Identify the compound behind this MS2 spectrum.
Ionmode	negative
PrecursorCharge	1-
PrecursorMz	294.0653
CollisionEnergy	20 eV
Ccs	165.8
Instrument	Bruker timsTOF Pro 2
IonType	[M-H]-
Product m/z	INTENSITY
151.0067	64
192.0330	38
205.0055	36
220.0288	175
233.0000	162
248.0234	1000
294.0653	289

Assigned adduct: [M-H]-. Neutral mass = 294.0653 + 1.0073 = 295.0726 Da.
Accurate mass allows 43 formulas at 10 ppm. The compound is C13H14ClN3O3 (+0.7 ppm, 8 rings plus double bonds).
Formulas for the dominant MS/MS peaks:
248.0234 C11H7ClN3O2-, loss of ethanol (C2H6O)
220.0288 C10H7ClN3O-, loss of C3H6O2
192.0330 C9H7ClN3-, loss of C4H6O3
151.0067 C7H4ClN2-, loss of C6H9NO3
Suggested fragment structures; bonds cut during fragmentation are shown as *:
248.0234 *C(=O)CN(C)C(=O)c1n[nH]c2ccc(Cl)cc12
220.0288 *CN(C)C(=O)c1n[nH]c2ccc(Cl)cc12
151.0067 *c1n[nH]c2ccc(Cl)cc12
Note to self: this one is CCOC(=O)CN(C)C(=O)c1n[nH]c2ccc(Cl)cc12, C13H14ClN3O3.
